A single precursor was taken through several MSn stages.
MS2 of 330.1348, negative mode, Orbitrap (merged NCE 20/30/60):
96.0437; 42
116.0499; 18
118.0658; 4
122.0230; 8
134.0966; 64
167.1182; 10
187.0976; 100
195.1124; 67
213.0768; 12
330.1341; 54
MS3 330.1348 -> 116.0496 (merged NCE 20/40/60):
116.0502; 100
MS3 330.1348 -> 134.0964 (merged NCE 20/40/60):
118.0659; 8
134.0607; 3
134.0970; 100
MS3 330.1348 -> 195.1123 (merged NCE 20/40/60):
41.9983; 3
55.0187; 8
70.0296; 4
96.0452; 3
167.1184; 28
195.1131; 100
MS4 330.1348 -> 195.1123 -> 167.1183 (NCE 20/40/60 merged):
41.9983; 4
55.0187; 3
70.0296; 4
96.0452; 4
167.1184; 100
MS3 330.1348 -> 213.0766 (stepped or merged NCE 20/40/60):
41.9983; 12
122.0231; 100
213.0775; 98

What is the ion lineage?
C19H16N5O- -(C11H10N4O)-> C8H6N-
C19H16N5O- -(C8H7N)-> C11H9N4O-
Adduct: [M-H]-
Formula: C19H17N5O
Smiles: O=C(Nc1n[nH]c(CCc2ccccc2)n1)c1ccc2cc[nH]c2c1
